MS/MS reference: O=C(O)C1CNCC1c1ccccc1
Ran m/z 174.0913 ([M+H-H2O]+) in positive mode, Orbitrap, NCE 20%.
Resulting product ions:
big peaks (> 30 %): 145.065 174.091 | mid-size peaks (5–30 %): 117.070 129.070 131.085 | small peaks (≤ 5 %): 156.081
